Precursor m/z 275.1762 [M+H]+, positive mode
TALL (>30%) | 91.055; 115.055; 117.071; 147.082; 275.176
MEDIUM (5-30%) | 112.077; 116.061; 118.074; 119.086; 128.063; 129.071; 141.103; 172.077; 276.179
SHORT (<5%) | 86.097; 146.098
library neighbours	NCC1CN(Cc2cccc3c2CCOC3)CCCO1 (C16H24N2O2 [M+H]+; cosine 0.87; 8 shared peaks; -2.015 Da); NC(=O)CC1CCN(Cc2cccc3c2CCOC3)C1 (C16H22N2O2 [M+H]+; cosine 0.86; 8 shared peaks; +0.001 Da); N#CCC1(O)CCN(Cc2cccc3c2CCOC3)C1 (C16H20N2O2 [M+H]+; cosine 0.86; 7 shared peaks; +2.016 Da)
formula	C16H22N2O2
fragments	147.082 C10H11O+, 117.071 C9H9+, 115.055 C9H7+, 112.077 C6H10NO+, 91.055 C7H7+
smiles	c1ccc2c(c1CNC(=O)N1CC(C)C1C)CCOC2
instrument	Bruker timsTOF Pro 2
collision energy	stepped 20/40/60 eV
ccs	166.5
